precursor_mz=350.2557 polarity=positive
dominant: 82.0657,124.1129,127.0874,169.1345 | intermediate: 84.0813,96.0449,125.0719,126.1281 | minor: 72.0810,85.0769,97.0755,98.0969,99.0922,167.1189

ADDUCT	[M+H]+
CANDIDATE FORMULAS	C15H32FN5O3 (-1.4 ppm), C18H31N5O2 (+1.9 ppm), C17H36ClN3O2 (-3.4 ppm), C23H31N3 (-9.7 ppm); 12 CHNOPSFCl formulas within 10 ppm
FORMULA	C18H31N5O2
FRAGMENTS	169.1345 C9H17N2O+, 127.0874 C6H11N2O+, 126.1281 C8H16N+, 124.1129 C8H14N+, 82.0657 C5H8N+
SMILES	n1oc(CN2CCN(C(=O)NCC3CCN(CCC)C3)CC2)cc1C
NAME	4-[(3-methyl-1,2-oxazol-5-yl)methyl]-N-[(1-propylpyrrolidin-3-yl)methyl]piperazine-1-carboxamide
INSTRUMENT	Bruker timsTOF Pro 2
COLLISION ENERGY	60 eV
CCS	178.6
